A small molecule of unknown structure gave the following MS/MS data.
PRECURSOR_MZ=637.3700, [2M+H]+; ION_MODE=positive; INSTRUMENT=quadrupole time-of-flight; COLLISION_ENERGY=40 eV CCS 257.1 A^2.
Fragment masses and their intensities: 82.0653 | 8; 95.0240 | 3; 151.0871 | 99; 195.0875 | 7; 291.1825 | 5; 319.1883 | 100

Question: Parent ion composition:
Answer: C30H45N12O4+
Question: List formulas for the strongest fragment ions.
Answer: 319.1883 C15H23N6O2+, 195.0875 C8H11N4O2+, 151.0871 C8H11N2O+, 82.0653 C5H8N+
Question: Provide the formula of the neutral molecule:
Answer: C15H22N6O2
Question: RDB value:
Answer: 8
Question: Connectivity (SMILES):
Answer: CC(C)Cn1cc(C(=O)N2CCC(O)(Cn3ccnn3)C2)cn1
